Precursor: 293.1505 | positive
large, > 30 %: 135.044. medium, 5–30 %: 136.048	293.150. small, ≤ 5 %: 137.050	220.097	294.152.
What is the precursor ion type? [M+H]+. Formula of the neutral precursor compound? C15H20N2O4. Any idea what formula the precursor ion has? C15H21N2O4+. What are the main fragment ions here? 135.044 C8H7O2+. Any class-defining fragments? 135.044 = methylenedioxybenzyl or methoxybenzoyl. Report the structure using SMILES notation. CCN(Cc1ccc2c(c1)OCO2)C(=O)C1CC(O)CN1. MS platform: Bruker timsTOF Pro 2. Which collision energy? 20 eV. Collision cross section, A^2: 169.1.
